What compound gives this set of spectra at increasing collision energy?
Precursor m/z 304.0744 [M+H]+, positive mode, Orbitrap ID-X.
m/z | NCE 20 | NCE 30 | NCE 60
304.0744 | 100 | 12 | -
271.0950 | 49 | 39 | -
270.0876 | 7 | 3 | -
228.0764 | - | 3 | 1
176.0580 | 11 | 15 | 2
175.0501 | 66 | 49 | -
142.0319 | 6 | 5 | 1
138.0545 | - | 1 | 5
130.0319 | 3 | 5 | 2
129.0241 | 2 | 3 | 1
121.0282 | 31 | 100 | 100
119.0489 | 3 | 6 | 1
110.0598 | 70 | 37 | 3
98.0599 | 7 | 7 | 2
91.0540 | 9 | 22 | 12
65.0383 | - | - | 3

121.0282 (C7H5O2+) becomes the base peak at high energy, while 304.0744 (C14H14N3O3S+) holds that role at low energy.
- Neutral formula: C14H13N3O3S
- Name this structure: 2-{[(4,5-dimethyl-1,3-oxazol-2-yl)sulfanyl]methyl}-1,3,4-benzoxadiazepin-5-ol
- Any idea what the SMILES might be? Cc1nc(SCC2=NNC(=O)c3ccccc3O2)oc1C
